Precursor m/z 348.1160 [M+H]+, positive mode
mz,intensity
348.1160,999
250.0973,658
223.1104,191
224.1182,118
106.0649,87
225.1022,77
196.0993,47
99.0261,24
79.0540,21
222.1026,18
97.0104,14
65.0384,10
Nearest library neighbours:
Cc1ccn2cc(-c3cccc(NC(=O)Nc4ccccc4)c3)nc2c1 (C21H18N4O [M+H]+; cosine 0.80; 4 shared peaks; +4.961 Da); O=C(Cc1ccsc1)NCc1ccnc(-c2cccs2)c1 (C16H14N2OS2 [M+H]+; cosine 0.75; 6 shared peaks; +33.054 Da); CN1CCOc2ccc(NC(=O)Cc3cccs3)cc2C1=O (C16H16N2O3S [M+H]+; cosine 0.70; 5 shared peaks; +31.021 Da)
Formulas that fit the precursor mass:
C10H21ClF2N5O2P (-0.6 ppm), C20H17N3OS (-1.5 ppm), C11H23ClFN3O4S (+1.6 ppm), C11H17N5O8 (+2.9 ppm); 41 CHNOPSFCl formulas within 5 ppm
Anyone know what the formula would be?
C20H17N3OS
Deduce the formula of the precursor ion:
C20H18N3OS+
Which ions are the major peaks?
250.0973 C15H12N3O+, 224.1182 C14H14N3+, 223.1104 C14H13N3+
Can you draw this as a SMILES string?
c1cc(-c2nc3ccc(C)cc3[nH]2)ccc1NC(=O)Cc1cccs1
Instrument:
Orbitrap ID-X
Which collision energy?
stepped or merged NCE 20/45/60
